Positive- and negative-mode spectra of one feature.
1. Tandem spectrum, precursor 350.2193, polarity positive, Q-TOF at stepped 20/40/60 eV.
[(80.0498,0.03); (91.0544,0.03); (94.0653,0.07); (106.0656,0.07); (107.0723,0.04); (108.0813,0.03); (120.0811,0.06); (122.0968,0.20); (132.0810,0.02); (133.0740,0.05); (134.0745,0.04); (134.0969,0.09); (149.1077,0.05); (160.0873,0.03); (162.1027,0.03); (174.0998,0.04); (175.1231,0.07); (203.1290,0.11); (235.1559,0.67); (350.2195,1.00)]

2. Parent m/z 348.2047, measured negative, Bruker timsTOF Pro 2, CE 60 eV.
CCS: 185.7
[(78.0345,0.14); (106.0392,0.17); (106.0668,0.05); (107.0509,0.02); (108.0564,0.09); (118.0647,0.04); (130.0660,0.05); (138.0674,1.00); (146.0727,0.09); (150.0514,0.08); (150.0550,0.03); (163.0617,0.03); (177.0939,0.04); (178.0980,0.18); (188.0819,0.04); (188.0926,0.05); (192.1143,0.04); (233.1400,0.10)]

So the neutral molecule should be 349.2120 from 350.2193 as [M+H]+; 349.2120 from 348.2047 as [M-H]-.
Question: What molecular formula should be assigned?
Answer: C17H27N5O3
Question: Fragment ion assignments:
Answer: from the [M-H]- precursor, 233.1400 C12H17N4O-; 178.0980 C9H12N3O-; 138.0674 C6H8N3O-; 106.0392 C5H4N3-; 78.0345 C5H4N-
Question: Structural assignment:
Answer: COCc1n[nH]c(C2CN(CC(=O)N3CCOCC3)CC2C2CC2)n1
